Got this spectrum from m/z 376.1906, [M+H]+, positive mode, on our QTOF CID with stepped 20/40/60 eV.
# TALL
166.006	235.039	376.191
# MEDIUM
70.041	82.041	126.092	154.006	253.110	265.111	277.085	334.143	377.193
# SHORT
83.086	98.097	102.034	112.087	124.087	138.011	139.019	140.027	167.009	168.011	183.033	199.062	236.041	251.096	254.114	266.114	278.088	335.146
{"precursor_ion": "C19H27ClN5O+", "neutral_losses": "C3H6 (propene) to 334.143", "formula": "C19H26ClN5O", "rdbe": "9", "smiles": "CC1CCCCN1C(=O)c1ccc(NCc2ncnn2C(C)C)cc1Cl"}
